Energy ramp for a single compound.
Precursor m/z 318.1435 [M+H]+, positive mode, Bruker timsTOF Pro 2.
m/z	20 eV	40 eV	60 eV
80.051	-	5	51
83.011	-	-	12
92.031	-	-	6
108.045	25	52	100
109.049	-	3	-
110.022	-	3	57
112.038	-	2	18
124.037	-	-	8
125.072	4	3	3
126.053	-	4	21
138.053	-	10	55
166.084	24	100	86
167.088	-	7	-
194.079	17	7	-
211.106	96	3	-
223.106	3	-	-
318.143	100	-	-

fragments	211.106 C8H14F3N2O+, 194.079 C8H11F3NO+, 166.084 C7H11F3N+, 138.053 C5H7F3N+, 126.053 C4H7F3N+, 112.038 C3H5F3N+, 110.022 C3H3F3N+, 83.011 C2H2F3+
formula	C14H18F3N3O2
smiles	O=C(NCc1ccc(O)nc1)C1CCCN(CC(F)(F)F)C1
